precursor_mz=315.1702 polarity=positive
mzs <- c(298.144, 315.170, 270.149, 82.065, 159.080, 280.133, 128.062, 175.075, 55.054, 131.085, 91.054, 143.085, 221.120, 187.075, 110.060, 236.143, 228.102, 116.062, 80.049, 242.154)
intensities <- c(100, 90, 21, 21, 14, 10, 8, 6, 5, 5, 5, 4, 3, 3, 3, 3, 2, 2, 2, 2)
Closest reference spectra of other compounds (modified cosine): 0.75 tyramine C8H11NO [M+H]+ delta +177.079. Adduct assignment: [M+H]+. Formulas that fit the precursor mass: C16H24F2N2S (+0.3 ppm), C18H22N2O3 (-0.4 ppm), C9H24FN6O3P (-0.7 ppm), C15H26ClF3O (+1.6 ppm); 17 CHNOPSFCl formulas within 5 ppm. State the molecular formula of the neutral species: C18H22N2O3. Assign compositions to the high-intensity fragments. 298.144 C18H20NO3+, 280.133 C18H18NO2+, 270.149 C17H20NO2+, 175.075 C11H11O2+, 159.080 C11H11O+, 128.062 C10H8+, 82.065 C5H8N+, 55.054 C4H7+. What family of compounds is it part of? Coumarins and derivatives. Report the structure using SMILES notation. Cc1ccc2c(CN3CCC(C(N)=O)CC3)cc(=O)oc2c1C. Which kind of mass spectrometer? Orbitrap ID-X, MSn scans merged into one pseudo-MS2. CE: merged NCE 15/20/30/40/60.
